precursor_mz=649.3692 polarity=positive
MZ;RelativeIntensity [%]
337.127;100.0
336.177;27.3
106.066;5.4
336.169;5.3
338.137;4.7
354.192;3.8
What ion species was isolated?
[2M+Na]+
Anyone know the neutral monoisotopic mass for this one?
313.1903
Based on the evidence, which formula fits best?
C17H23N5O
Connectivity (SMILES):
Cc1ncccc1CN1CC(C(N)=O)C(c2cnn(C)c2C)C1
Which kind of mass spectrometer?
Bruker timsTOF Pro 2
Energy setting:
stepped 20/40/60 eV
Collision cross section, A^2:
240.4
